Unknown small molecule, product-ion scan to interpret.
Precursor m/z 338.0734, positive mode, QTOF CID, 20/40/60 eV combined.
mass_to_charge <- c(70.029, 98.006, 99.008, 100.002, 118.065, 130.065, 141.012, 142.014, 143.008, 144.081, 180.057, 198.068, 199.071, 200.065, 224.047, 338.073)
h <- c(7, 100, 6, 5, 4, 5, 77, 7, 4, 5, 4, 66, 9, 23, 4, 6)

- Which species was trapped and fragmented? [M+H]+
- Suggest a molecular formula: C15H16ClN3O2S
- Assigned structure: O=C(NCc1nccs1)N1CCOC(c2ccccc2Cl)C1
